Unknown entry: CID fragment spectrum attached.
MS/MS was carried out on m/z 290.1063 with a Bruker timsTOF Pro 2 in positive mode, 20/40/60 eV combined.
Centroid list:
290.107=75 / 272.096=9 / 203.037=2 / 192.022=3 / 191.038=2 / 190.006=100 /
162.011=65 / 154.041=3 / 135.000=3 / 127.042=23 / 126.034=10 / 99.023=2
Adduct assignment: [M+H]+
Molecular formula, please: C15H16ClN3O
Any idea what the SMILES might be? NCC1CCN(C(=O)c2cc(Cl)cc3cccnc23)C1
